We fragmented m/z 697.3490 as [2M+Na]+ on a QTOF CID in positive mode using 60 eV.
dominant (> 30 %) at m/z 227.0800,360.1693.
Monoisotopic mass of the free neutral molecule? 337.1790. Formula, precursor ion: C40H46N6NaO4+. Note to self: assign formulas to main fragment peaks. 360.1693 C20H23N3NaO2+; 227.0800 C11H12N2NaO2+. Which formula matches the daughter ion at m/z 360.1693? C20H23N3NaO2+. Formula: C20H23N3O2. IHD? 11. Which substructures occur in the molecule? amide; urea; benzene ring. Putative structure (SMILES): CNC(=O)c1cccc(CCNC(=O)N2CCc3ccccc3C2)c1. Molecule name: N-{2-[3-(methylcarbamoyl)phenyl]ethyl}-1,2,3,4-tetrahydroisoquinoline-2-carboxamide.
